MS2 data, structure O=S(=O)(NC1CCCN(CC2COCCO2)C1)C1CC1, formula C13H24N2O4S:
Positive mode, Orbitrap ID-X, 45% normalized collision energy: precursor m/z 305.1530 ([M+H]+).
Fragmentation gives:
44.0494; 7 = C2H6N+ | 57.0334; 7 = C3H5O+ | 84.0806; 15 = C5H10N+ | 96.0806; 8 = C6H10N+ | 98.0963; 100 = C6H12N+
99.0439; 5 = C5H7O2+ | 111.0916; 5 = C6H11N2+ | 122.0961; 5 = C8H12N+ | 156.0807; 6 | 184.1332; 76 = C10H18NO2+
217.1007; 32 = C9H17N2O2S+ | 305.1532; 12 = C13H25N2O4S+
